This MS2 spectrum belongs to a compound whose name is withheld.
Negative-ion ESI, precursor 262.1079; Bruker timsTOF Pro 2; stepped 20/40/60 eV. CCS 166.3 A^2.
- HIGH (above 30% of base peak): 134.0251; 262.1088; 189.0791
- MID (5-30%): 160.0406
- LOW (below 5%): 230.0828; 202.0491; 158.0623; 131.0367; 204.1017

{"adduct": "[M-H]-", "formula": "C14H17NO4", "groups": "ester, amide, methoxy, benzene ring", "smiles": "COC(=O)COc1cccc(NC(=O)C2CCC2)c1", "name": "methyl 2-(3-cyclobutaneamidophenoxy)acetate"}
